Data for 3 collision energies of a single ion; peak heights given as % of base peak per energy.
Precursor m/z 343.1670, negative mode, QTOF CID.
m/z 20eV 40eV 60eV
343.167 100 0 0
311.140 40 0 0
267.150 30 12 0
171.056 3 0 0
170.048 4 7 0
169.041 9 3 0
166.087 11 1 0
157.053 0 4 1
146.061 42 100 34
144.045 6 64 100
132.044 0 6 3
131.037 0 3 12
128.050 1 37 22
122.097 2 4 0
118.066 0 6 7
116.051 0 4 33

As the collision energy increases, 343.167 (C19H23N2O4-) gives way to 144.045 (C9H6NO-) as the dominant ion.
1. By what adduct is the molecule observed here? [M-H]-
2. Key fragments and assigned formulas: 311.140 C18H19N2O3-, 267.150 C17H19N2O-, 166.087 C9H12NO2-, 146.061 C9H8NO-, 144.045 C9H6NO-, 131.037 C8H5NO-, 128.050 C9H6N-, 116.051 C8H6N-
3. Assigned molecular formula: C19H24N2O4
4. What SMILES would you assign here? COC(=O)C1(NC(=O)CC2C(=O)Nc3ccccc32)CCCCCC1
